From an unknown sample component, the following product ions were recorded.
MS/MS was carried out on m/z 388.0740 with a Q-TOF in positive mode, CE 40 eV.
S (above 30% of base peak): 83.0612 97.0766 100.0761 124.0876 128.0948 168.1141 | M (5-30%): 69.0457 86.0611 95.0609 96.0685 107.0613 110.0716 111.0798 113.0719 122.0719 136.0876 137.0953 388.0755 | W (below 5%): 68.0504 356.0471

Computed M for [M+H]+: 388.0740 - 1.0073 = 387.0667
For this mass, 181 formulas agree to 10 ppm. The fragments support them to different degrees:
C15H14N7O2PS 0.0 ppm, 100%
C13H17N5O5S2 -1.0 ppm, 100%
C12H13N5O10 +1.2 ppm, 100%
C15H18ClN3O5S +3.0 ppm, 100%
Explained-intensity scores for C15H18ClN3O5S and C12H13N5O10 are indistinguishable; the molecular formula is C15H18ClN3O5S (+3.0 ppm, RDBE 8).
How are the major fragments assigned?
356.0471 C14H15ClN3O4S+, loss of methanol (CH4O)
168.1141 C8H14N3O+, loss of C7H5ClO4S
136.0876 C7H10N3+, loss of C8H9ClO5S
124.0876 C6H10N3+, loss of C9H9ClO5S
122.0719 C6H8N3+, loss of C9H11ClO5S
110.0716 C5H8N3+, loss of C10H11ClO5S
97.0766 C5H9N2+, loss of C10H10ClNO5S
96.0685 C5H8N2+, loss of C10H11ClNO5S
95.0609 C5H7N2+, loss of C10H12ClNO5S
For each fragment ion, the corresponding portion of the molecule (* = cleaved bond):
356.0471 *CCn1nc(C)c(NS(=O)(=O)c2ccc(C(=O)O)c(Cl)c2)c1C
168.1141 *Nc1c(C)nn(CCOC)c1C
136.0876 *CCn1nc(C)c(N*)c1C
124.0876 *Cn1nc(C)c(N*)c1C
We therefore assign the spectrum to COCCn1nc(C)c(NS(=O)(=O)c2ccc(C(=O)O)c(Cl)c2)c1C, a compound of formula C15H18ClN3O5S.
